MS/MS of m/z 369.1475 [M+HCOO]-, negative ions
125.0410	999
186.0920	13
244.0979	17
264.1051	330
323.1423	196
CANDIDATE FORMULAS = C16H21FN2O4 (+2.4 ppm), C11H22ClFN6O2 (+5.0 ppm), C24H20O (-6.5 ppm), C11H24N4O5S (+7.9 ppm); 42 CHNOPSFCl formulas within 10 ppm
FORMULA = C16H21FN2O4
PRECURSOR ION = C17H22FN2O6-
SMILES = Cc1ccc(F)c(OCC(=O)N2CCCC(O)(CC(N)=O)C2)c1
INSTRUMENT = Bruker timsTOF Pro 2
COLLISION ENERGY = stepped 20/40/60 eV
CCS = 182.3
